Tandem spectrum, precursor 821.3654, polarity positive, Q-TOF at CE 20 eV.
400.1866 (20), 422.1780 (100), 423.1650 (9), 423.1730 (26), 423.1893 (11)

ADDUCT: [2M+Na]+
NEUTRAL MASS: 399.1871
FORMULA: C21H23F2N5O
